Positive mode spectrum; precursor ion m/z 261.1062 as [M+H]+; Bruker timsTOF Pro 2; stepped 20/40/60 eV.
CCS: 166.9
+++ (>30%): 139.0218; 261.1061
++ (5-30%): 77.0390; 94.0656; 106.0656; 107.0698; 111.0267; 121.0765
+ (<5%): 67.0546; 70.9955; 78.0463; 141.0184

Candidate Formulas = C6H18ClFN6S (+1.2 ppm), C11H17FN2O2S (-2.1 ppm), C14H16N2OS (+2.3 ppm), C8H18F2N2O3S (-6.5 ppm); 24 CHNOPSFCl formulas within 10 ppm
Formula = C14H16N2OS
Fragments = 139.0218 C7H7OS+, 121.0765 C7H9N2+, 111.0267 C6H7S+, 106.0656 C7H8N+, 94.0656 C6H8N+, 77.0390 C6H5+
Groups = amide; pyridine; thiophene
Smiles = c1(C)cc(C(=O)NCc2ccncc2C)c(C)s1
Name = 2,5-dimethyl-N-[(3-methylpyridin-4-yl)methyl]thiophene-3-carboxamide
